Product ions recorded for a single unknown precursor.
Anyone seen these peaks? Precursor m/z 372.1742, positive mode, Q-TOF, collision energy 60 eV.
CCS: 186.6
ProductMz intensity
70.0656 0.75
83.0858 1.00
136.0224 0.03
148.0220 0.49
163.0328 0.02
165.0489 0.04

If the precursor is [M+H]+, then M = 372.1742 - 1.0073 = 371.1669 Da.
70 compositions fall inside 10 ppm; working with C20H25N3O2S (+0.5 ppm; RDBE 10).
Can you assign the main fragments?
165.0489 C8H9N2S+, loss of C12H17NO2
148.0220 C8H6NS+, loss of C12H20N2O2
136.0224 C7H6NS+, loss of C13H20N2O2
83.0858 C6H11+, loss of C14H15N3O2S
70.0656 C4H8N+, loss of C16H18N2O2S; pyrrolinium (proline/pyrrolidine immonium)
Solution: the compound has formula C20H25N3O2S and SMILES O=C(NCc1nc2ccccc2s1)C1CCCN1C(=O)C1CCCCC1.
